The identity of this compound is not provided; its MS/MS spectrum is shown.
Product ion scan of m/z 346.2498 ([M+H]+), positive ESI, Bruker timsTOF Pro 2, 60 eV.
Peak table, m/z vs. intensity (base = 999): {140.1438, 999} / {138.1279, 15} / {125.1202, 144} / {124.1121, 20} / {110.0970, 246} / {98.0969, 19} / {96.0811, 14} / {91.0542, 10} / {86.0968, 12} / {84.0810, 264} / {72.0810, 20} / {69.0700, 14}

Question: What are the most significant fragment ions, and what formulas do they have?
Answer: 140.1438 C9H18N+; 110.0970 C7H12N+; 84.0810 C5H10N+
Question: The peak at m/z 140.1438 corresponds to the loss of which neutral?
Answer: C11H14N2O2
Question: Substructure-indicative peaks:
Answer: 84.0810 = tetrahydropyridinium (piperidine type); 72.0810 = valine immonium
Question: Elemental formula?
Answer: C20H31N3O2
Question: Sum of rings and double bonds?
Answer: 7
Question: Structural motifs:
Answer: amide; tertiary amine; benzene ring; piperidine
Question: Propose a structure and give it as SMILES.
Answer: CC(C)C(C(=O)NCc1cccc(C(=O)N(C)C)c1)N1CCCCC1
